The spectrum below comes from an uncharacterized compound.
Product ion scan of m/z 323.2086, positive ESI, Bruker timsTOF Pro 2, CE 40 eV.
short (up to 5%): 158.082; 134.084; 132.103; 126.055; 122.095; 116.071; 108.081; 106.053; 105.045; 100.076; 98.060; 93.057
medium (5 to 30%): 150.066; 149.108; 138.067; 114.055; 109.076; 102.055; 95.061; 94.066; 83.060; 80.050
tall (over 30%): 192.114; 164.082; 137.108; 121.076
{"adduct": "[M+H]+", "formula": "C16H26N4O3", "smiles": "C1CC(c2cnn(C)c2CNC(=O)N2CCOC(COC)C2)C1"}
